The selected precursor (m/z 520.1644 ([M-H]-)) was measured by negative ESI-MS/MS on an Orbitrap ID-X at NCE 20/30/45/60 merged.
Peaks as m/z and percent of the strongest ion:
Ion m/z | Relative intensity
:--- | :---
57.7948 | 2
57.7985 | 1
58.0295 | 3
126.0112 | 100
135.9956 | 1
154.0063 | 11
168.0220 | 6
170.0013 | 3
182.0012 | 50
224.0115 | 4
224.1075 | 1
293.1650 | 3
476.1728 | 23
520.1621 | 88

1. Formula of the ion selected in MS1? C28H27ClN3O5-
2. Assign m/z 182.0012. C8H5ClNO2-
3. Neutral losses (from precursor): CO2 (carbon dioxide) to 476.1728
4. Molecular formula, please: C28H28ClN3O5
5. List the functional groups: carboxylic acid, amide, tertiary amine, benzene ring, piperazine, aryl chloride
6. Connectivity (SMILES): O=C(COCC(=O)N1CCN(C(c2ccccc2)c2ccccc2)CC1)Nc1ccc(Cl)cc1C(=O)O
